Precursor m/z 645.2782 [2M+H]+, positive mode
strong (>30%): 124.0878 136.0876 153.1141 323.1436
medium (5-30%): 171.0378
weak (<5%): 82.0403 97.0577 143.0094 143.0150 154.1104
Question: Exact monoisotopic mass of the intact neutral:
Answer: 322.1361
Question: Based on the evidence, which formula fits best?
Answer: C16H20ClFN4
Question: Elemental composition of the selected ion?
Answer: C32H41Cl2F2N8+
Question: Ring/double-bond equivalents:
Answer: 8
Question: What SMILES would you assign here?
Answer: CC(C)(NCc1nnc2n1CCCC2)c1cccc(Cl)c1F
Question: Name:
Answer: [2-(3-chloro-2-fluorophenyl)propan-2-yl]({5H,6H,7H,8H-[1,2,4]triazolo[4,3-a]pyridin-3-yl}methyl)amine
Question: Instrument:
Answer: Bruker timsTOF Pro 2
Question: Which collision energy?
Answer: 60 eV
Question: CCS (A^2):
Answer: 240.7
